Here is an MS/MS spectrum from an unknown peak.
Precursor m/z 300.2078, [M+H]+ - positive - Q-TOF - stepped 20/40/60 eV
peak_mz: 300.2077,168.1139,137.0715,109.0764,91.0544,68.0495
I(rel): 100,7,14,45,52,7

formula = C18H25N3O
smiles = CCC(Cc1ccccc1)N(C)C(=O)Cc1cn(C)nc1C
